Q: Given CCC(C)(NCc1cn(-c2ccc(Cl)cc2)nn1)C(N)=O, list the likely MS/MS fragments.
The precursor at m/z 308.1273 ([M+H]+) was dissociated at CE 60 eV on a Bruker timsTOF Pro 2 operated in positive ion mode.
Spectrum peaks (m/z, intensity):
m/z                 relative abundance
=======================================
164.028             25
129.058             79
128.050             96
111.001             27
102.047             69
101.039             100
77.039              27
75.023              44
CCS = 176.7
